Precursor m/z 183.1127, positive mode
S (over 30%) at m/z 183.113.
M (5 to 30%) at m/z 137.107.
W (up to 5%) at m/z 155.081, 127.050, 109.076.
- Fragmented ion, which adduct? [M+H]+
- Give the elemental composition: C9H14N2O2
- Which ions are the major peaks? 137.107 C8H13N2+, 109.076 C6H9N2+
- What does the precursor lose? CH2O2 (formic acid (or H2O + CO)) to 137.107
- Groups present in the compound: carboxylic acid, pyrazole
- What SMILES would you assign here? CCn1nc(C)c(CC(=O)O)c1C
- Name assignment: (1-ethyl-3,5-dimethyl-1H-pyrazol-4-yl)acetic acid
- MS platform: Orbitrap ID-X
- Which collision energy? NCE 20
